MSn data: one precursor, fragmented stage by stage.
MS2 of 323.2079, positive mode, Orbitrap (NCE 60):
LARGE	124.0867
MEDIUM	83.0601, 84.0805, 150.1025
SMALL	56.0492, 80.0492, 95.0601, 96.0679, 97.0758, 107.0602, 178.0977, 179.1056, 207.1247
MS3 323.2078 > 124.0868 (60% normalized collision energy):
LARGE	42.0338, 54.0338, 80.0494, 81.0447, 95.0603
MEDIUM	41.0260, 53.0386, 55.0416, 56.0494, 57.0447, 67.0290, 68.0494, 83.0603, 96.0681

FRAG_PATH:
C16H27N4O3+ -(C10H17NO3)-> C6H10N3+
{"adduct": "[M+H]+", "formula": "C16H26N4O3", "smiles": "Cc1cc(N2CCC(N3CC(CO)OC(C)(C)C3)C2=O)n(C)n1"}
